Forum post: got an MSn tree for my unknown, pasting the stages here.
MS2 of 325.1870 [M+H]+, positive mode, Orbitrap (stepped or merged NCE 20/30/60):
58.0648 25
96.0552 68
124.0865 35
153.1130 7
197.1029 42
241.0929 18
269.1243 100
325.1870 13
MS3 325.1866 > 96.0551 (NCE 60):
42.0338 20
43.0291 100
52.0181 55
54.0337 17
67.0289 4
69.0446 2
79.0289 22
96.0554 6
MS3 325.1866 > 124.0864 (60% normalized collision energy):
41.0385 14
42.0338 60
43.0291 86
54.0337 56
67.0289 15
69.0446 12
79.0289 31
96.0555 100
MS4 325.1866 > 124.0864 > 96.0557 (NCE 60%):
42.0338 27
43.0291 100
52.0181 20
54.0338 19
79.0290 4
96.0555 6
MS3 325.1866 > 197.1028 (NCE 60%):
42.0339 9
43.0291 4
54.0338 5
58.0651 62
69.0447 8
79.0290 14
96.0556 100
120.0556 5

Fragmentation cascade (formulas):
C15H25N4O4+ -(C11H19NO4)-> C4H6N3+
C15H25N4O4+ -(C9H15NO4)-> C6H10N3+ -(C2H4)-> C4H6N3+
C15H25N4O4+ -(C7H12O2)-> C8H13N4O2+
FORMULA	C15H24N4O4
CLASS	Organoheterocyclic compounds / Pyrrolopyrazoles
SMILES	CCOC(=O)n1nc(N)c2c1C(C)(C)N(C(=O)OC(C)(C)C)C2
